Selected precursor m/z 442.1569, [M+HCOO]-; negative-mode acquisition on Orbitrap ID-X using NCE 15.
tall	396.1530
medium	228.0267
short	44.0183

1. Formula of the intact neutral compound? C17H21F6N3O
2. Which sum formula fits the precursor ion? C18H22F6N3O3-
3. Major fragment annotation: 396.1530 C17H20F6N3O-
4. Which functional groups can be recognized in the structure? tertiary amine, urea, benzene ring, trifluoromethyl
5. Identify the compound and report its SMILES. CN(C)C1CCCCC1NC(=O)Nc1cc(C(F)(F)F)cc(C(F)(F)F)c1
